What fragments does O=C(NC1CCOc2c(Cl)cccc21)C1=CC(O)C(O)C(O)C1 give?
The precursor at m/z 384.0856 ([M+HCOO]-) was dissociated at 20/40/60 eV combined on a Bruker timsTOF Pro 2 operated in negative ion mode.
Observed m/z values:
LARGE (30-100%): 302.058 320.069 338.079
MEDIUM (5-30%): 111.045 126.996 146.024 154.006 180.022 264.042 292.074 294.053
SMALL (0-5%): 81.034 93.034 136.040 151.991 182.037
Ion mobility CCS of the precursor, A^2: 186.6
